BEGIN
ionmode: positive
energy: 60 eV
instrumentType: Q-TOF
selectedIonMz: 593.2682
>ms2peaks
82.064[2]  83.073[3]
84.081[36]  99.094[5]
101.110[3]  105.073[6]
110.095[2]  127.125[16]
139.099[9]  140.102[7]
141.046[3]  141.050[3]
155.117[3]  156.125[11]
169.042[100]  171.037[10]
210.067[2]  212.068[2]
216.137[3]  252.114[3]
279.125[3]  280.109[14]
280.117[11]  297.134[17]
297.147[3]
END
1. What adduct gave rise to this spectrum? [2M+H]+
2. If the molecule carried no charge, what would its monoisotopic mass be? 296.1292
3. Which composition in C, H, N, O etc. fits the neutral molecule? C15H21ClN2O2
4. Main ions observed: 169.042 C9H10ClO+, 127.125 C7H15N2+, 84.081 C5H10N+
5. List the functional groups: amide, primary amine, benzene ring, piperidine, aryl chloride
6. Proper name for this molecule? 1-(4-aminopiperidin-1-yl)-2-(2-chloro-5-methylphenoxy)propan-1-one
7. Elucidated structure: Cc1ccc(Cl)c(OC(C)C(=O)N2CCC(N)CC2)c1
